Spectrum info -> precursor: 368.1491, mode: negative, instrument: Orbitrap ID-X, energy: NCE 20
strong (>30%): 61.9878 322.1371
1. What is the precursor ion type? [M+Cl]-
2. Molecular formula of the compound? C16H23N5O3
3. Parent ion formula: C16H23ClN5O3-
4. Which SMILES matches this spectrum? Cc1cn2c3c(=O)n(CCC(C)C)c(=O)n(C)c3nc2n1CCO
5. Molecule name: 8-(2-hydroxyethyl)-3-isopentyl-1,7-dimethyl-1H-imidazo[2,1-f]purine-2,4(3H,8H)-dione
